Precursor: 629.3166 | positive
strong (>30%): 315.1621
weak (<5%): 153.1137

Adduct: [2M+H]+
Which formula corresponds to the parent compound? C17H19FN4O
Can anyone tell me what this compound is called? 3-ethyl-7-[2-(3-fluorophenyl)cyclopropanecarbonyl]-5H,6H,7H,8H-[1,2,4]triazolo[4,3-a]pyrazine
Compound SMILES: CCc1nnc2n1CCN(C(=O)C1CC1c1cccc(F)c1)C2
Instrument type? Bruker timsTOF Pro 2
Energy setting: 40 eV
CCS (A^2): 238.8
